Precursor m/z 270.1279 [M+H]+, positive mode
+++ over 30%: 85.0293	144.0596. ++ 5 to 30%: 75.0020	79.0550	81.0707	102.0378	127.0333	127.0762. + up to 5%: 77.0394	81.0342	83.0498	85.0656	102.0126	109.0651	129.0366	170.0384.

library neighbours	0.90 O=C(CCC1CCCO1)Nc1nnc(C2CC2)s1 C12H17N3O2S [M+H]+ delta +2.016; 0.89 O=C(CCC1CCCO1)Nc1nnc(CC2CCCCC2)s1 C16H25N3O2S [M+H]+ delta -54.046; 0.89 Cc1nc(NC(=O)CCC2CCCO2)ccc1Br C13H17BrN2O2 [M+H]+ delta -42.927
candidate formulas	C12H19N3O2S (+3.1 ppm), C9H18ClF2N5 (-4.7 ppm), C14H20ClNO2 (+8.8 ppm), C9H23N3O2S2 (-9.5 ppm); 19 CHNOPSFCl formulas within 10 ppm
formula	C12H19N3O2S
smiles	CC(C)c1nnc(NC(=O)CCC2CCCO2)s1
name	3-(oxolan-2-yl)-N-[5-(propan-2-yl)-1,3,4-thiadiazol-2-yl]propanamide
instrument	Bruker timsTOF Pro 2
collision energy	40 eV
ccs	160.9
